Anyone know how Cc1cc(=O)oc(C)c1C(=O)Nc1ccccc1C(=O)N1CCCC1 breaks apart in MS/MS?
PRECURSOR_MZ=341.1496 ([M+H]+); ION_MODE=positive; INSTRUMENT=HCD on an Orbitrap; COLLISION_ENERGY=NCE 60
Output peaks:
m/z 43.018: 25 / m/z 53.039: 18 = C4H5+ / m/z 72.081: 100 = C4H10N+ / m/z 81.033: 8 = C5H5O+ / m/z 109.028: 75 = C6H5O2+ / m/z 120.044: 21 = C7H6NO+ / m/z 123.044: 35 = C7H7O2+ / m/z 144.081: 7 = C10H10N+ / m/z 146.024: 17 = C8H4NO2+ / m/z 151.039: 39 = C8H7O3+ / m/z 154.065: 3 = C11H8N+ / m/z 172.076: 12 = C11H10NO+ / m/z 182.060: 2 = C12H8NO+ / m/z 196.076: 8 = C13H10NO+ / m/z 200.071: 33 = C12H10NO2+ / m/z 224.071: 4 = C14H10NO2+ / m/z 228.066: 39 = C13H10NO3+ / m/z 252.065: 2 = C15H10NO3+
